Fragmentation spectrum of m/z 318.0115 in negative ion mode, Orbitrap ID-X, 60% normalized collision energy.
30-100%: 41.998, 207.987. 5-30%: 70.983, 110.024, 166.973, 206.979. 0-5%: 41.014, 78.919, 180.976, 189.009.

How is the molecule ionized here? [M-H]-. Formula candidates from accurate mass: C12H4ClF2N7 (+0.9 ppm), C14H10ClN3O2S (+1.7 ppm), C13H15Cl2NO2S (-4.0 ppm), C8H11F2NO8S (+4.5 ppm); 41 CHNOPSFCl formulas within 5 ppm. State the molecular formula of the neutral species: C14H10ClN3O2S. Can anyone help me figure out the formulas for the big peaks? 206.979 C9H4ClN2S-; 110.024 C5H4NO2-; 41.998 CNO-; 41.014 CHN2-. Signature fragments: 41.998 = cyanate. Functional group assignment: amide, benzene ring, furan, thiazole, aryl chloride. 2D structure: O=C(NNc1nc(-c2ccc(Cl)cc2)cs1)c1ccco1. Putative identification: N'-[4-(4-chlorophenyl)-1,3-thiazol-2-yl]-2-furohydrazide.
